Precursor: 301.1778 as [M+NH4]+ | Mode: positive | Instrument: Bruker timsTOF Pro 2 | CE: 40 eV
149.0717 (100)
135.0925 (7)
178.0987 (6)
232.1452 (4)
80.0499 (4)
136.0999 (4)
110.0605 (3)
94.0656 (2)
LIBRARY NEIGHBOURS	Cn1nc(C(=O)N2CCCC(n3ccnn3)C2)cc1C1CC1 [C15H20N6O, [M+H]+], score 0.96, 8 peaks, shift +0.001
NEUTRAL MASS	283.1433
FORMULA	C15H17N5O
SMILES	Cn1ccnc1C1OCCC1CNc1cnccc1C#N
